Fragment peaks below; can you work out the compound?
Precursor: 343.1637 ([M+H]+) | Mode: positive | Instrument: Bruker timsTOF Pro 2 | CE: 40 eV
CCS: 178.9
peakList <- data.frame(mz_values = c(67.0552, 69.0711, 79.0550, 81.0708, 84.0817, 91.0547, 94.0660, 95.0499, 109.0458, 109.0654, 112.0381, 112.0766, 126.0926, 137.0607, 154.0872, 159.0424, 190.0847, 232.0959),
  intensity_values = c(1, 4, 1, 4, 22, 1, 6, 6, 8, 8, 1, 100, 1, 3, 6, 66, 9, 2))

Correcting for [M+H]+, the parent compound comes out at 343.1637 - 1.0073 = 342.1564 Da.
Mass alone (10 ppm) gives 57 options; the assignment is C17H21F3N2O2, error +2.7 ppm, RDBE 7.
The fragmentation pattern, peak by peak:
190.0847 C9H11F3N+, loss of C8H11NO2
159.0424 C8H6F3+, loss of C9H16N2O2
154.0872 C8H12NO2+, loss of C9H10F3N
112.0766 C6H10NO+, loss of C11H12F3NO
84.0817 C5H10N+, loss of C12H12F3NO2
81.0708 C6H9+, loss of C11H13F3N2O2
69.0711 C5H9+, loss of C12H13F3N2O2
Fragmentation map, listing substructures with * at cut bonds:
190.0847 *N(C)C(c1ccccc1)C(F)(F)F
159.0424 *C(c1ccccc1)C(F)(F)F
154.0872 *C(=O)CC1CCCCC(=O)N1
112.0766 *C1CCCCC(=O)N1
Spectrum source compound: CN(C(=O)CC1CCCCC(=O)N1)C(c1ccccc1)C(F)(F)F, C17H21F3N2O2.
